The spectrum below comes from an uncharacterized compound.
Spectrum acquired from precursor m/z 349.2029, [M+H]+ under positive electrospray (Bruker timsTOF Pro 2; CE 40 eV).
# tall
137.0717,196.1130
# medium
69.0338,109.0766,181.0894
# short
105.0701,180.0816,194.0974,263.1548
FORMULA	C21H24N4O
GROUPS	amide, benzene ring, pyridine, pyrazole
SMILES	Cc1ccc(CC(NC(=O)CCCn2cccn2)c2ccccn2)cc1
